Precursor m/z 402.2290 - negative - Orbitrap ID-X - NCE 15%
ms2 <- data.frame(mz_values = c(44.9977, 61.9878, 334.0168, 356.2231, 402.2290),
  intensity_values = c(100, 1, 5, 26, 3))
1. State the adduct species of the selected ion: [M+HCOO]-
2. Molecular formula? C22H31NO3
3. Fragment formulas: 356.2231 C22H30NO3-
4. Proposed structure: COc1cccc(CC2(C(=O)NC3CCCCC3O)CC3CCC2C3)c1
